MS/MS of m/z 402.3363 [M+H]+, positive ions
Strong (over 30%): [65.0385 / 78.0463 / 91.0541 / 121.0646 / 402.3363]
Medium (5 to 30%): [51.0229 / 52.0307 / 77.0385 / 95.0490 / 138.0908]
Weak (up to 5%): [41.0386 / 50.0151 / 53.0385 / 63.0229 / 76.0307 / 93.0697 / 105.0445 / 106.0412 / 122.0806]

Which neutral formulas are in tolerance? C26H43NO2 (-0.9 ppm), C19H43N7S (-2.6 ppm), C19H40FN7O (+3.0 ppm), C23H44FNO3 (-3.7 ppm); 5 CHNOPSFCl formulas within 5 ppm. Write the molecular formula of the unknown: C26H43NO2. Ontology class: Benzenoids / Phenol ethers. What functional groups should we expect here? amide; methoxy; benzene ring; long alkyl chain. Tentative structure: CCCCCCCCC=CCCCCCCCC(=O)NCc1cccc(OC)c1. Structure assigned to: (9Z)-N-[(3-Methoxyphenyl)methyl]-9-octadecenamide. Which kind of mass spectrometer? Orbitrap ID-X, MSn scans merged into one pseudo-MS2. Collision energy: stepped or merged NCE 20/30/40/60.
